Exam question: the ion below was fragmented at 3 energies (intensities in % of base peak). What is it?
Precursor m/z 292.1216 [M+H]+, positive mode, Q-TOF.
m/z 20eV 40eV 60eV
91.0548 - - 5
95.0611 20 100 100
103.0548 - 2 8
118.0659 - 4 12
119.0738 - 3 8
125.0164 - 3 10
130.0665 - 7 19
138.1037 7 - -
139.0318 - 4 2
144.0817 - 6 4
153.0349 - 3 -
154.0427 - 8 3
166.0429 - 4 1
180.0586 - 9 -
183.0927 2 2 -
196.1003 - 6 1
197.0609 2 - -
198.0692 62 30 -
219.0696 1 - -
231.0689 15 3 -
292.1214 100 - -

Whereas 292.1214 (C15H19ClN3O+) is the most intense fragment under gentle conditions, 95.0611 (C5H7N2+) prevails under harsh ones.
fragments	231.0689 C13H12ClN2+, 198.0692 C10H13ClNO+, 130.0665 C9H8N+, 125.0164 C7H6Cl+, 118.0659 C8H8N+, 95.0611 C5H7N2+
formula	C15H18ClN3O
smiles	Cc1c[nH]nc1CN1CCOC(c2ccccc2Cl)C1
